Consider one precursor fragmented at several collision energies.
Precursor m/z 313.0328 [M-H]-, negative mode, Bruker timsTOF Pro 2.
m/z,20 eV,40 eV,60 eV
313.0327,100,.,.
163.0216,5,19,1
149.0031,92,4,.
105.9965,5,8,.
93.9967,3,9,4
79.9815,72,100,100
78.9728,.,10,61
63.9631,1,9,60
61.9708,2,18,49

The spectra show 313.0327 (C12H13N2O4S2-) as the strongest signal at low energy, with 79.9815 (H2NO2S-) taking its place at high energy.
Question: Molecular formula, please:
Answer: C12H14N2O4S2
Question: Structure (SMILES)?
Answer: Cc1ccc(-c2ccc(C(=O)NCCS(N)(=O)=O)s2)o1
Question: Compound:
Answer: 5-(5-methylfuran-2-yl)-N-(2-sulfamoylethyl)thiophene-2-carboxamide
